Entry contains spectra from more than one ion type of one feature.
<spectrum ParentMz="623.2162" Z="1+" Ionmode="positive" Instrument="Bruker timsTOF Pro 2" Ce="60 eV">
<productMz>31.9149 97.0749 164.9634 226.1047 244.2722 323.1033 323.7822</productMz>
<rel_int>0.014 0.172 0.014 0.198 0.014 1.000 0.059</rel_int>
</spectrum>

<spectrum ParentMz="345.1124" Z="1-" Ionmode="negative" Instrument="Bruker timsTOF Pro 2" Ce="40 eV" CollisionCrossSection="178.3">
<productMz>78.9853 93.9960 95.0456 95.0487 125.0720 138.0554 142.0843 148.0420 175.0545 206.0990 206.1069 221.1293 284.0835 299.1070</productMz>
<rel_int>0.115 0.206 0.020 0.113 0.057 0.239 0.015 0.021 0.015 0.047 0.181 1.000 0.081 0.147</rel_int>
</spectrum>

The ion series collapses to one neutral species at 300.1135 from 623.2162 as [2M+Na]+, 300.1142 from 345.1124 as [M+HCOO]-.
formula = C13H20N2O4S
fragments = from the [M+HCOO]- precursor, 299.1070 C13H19N2O4S-; 221.1293 C12H17N2O2-; 206.1069 C11H14N2O2-; 138.0554 C7H8NO2-; 93.9960 CH4NO2S-
smiles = Cc1coc(C)c1C(=O)NCC1CCN(S(C)(=O)=O)C1
